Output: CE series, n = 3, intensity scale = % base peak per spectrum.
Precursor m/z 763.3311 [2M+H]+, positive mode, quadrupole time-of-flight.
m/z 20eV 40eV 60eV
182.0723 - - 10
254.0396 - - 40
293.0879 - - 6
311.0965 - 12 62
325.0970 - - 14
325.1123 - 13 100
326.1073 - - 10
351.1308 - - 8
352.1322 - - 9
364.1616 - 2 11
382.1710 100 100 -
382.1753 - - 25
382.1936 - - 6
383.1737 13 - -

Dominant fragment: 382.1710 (C20H24N5OS+) at low energy, 325.1123 (C17H17N4OS+) at high energy.
1. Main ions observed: 382.1710 C20H24N5OS+, 326.1073 C16H16N5OS+, 325.1123 C17H17N4OS+, 311.0965 C16H15N4OS+, 254.0396 C13H8N3OS+
2. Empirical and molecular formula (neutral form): C20H23N5OS
3. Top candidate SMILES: CC1CN(C(=O)c2csc(-c3cnn(-c4ccccc4)c3)n2)CC(C)N1C
